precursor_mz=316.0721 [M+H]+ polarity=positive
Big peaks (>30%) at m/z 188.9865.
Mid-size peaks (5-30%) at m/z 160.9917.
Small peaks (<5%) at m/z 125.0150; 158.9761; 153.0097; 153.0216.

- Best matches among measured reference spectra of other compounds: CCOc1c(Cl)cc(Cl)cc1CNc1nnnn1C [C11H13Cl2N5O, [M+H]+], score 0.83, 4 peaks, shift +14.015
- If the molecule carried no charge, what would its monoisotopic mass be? 315.0654
- MolecularFormula: C12H15Cl2N5O
- Determine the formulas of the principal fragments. 188.9865 C8H7Cl2O+, 160.9917 C7H7Cl2+, 158.9761 C7H5Cl2+, 125.0150 C7H6Cl+
- Key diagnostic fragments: 125.0150 = chlorobenzyl
- Elucidated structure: CCCn1nnc(NCc2cc(Cl)cc(Cl)c2OC)n1
- MS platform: Orbitrap ID-X
- CE: NCE 30
